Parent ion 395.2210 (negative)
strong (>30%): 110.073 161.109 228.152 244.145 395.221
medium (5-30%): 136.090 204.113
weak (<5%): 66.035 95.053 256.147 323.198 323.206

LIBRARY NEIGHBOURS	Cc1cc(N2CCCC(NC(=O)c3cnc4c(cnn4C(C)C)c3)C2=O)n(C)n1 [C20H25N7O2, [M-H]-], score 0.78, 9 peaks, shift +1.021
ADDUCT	[M-H]-
CANDIDATE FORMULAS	C23H31F3O2 (+1.7 ppm), C21H28N6O2 (+2.3 ppm), C16H28F4N6O (+5.6 ppm), C18H29F5N4 (-7.5 ppm), C21H33FN2O2S (+9.1 ppm); 56 CHNOPSFCl formulas within 10 ppm
FORMULA	C21H28N6O2
PRECURSOR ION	C21H27N6O2-
FRAGMENTS	256.147 C15H18N3O-; 244.145 C14H18N3O-; 228.152 C14H18N3-; 204.113 C11H14N3O-; 161.109 C10H13N2-; 136.090 C7H10N3-; 110.073 C5H8N3-; 66.035 C4H4N-
SMILES	Cc1cc(N2CCCC(NC(=O)c3ccnc(N4CCC(C)C4)c3)C2=O)n(C)n1
INSTRUMENT	Bruker timsTOF Pro 2
COLLISION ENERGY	40 eV
CCS	209.8
